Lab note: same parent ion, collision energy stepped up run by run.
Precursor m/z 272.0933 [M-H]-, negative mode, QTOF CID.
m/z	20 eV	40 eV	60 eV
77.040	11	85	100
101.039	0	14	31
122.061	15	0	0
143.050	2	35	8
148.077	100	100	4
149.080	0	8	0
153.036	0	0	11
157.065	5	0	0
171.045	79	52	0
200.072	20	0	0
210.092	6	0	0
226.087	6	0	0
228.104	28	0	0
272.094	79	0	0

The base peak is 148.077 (C9H10NO-) when the collision energy is low and 77.040 (C6H5-) when it is high.
fragments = 228.104 C14H14NO2-, 200.072 C12H10NO2-, 171.045 C11H7O2-, 148.077 C9H10NO-, 143.050 C10H7O-, 122.061 C7H8NO-, 77.040 C6H5-
formula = C15H15NO4
smiles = CCN(Cc1ccoc1)C(=O)c1cccc(C(=O)O)c1
